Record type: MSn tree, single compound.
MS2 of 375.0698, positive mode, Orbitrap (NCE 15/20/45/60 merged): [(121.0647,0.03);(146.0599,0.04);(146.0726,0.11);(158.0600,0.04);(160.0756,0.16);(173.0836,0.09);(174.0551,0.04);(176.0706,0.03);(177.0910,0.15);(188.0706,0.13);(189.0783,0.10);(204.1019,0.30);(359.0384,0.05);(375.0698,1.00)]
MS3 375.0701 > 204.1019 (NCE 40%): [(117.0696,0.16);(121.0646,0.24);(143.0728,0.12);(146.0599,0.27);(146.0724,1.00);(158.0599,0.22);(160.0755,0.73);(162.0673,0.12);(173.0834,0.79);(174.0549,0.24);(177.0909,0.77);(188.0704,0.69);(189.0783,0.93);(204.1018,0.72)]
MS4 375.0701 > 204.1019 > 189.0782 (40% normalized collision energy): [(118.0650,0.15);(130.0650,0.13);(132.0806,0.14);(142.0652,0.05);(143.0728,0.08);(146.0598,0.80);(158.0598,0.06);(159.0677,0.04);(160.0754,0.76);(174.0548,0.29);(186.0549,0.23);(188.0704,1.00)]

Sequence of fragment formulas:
C18H20BrN2O2+ -(C6H6BrN)-> C12H14NO2+ -(CH3)-> C11H11NO2+
- What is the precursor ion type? [M+H]+
- Formula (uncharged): C18H19BrN2O2
- Enter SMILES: COc1cc2c(cc1OC)C(c1ccc(Br)cc1)=NNC(C)C2
